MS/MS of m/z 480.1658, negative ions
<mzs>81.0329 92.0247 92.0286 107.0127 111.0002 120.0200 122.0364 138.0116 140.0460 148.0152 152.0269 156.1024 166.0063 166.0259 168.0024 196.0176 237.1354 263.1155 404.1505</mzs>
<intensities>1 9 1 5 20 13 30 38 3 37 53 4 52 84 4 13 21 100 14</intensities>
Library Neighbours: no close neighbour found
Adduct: [M+HCOO]-
Formula: C20H26ClN5O4
Precursor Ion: C21H27ClN5O6-
Groups: amide; alcohol; urea; benzene ring; morpholine; pyrazole; aryl chloride
Smiles: CC1CN(C(=O)Cn2cc(NC(=O)NC(CO)c3ccc(Cl)cc3)cn2)CC(C)O1
Instrument: Bruker timsTOF Pro 2
Collision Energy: 40 eV
Ccs: 213.1
